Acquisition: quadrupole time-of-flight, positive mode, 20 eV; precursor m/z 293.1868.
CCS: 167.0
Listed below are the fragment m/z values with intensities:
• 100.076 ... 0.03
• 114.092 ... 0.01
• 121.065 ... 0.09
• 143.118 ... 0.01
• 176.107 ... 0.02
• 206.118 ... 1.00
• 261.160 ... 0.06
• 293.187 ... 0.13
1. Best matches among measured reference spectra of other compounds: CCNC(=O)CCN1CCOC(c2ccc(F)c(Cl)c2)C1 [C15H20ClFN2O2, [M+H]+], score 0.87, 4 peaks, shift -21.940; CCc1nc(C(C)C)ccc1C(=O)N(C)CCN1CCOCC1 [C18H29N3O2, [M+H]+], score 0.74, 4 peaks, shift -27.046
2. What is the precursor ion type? [M+H]+
3. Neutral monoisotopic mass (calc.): 292.1787
4. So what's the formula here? C16H24N2O3
5. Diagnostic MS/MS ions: 100.076 = methylene-morpholinium
6. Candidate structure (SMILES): COC(C(=O)N(C)CCN1CCOCC1)c1ccccc1
